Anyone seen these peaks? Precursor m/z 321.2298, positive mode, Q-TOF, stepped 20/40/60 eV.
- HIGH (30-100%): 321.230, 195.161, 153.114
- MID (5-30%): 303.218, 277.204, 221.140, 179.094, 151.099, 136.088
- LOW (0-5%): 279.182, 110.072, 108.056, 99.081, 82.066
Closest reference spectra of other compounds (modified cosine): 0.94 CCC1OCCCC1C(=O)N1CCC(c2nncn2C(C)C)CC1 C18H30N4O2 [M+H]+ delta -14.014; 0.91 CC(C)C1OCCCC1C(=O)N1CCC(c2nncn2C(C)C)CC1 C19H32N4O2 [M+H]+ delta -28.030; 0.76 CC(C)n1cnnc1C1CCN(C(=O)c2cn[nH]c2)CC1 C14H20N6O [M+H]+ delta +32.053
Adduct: [M+H]+
Calc. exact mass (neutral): 320.2212
Molecular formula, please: C17H28N4O2
Exercise: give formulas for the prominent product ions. 303.218 C17H27N4O+, 195.161 C10H19N4+, 153.114 C7H13N4+, 151.099 C7H11N4+, 136.088 C7H10N3+
What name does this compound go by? 1-(2-methyloxane-3-carbonyl)-4-[4-(propan-2-yl)-4H-1,2,4-triazol-3-yl]piperidine
Propose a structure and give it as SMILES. CC1OCCCC1C(=O)N1CCC(c2nncn2C(C)C)CC1
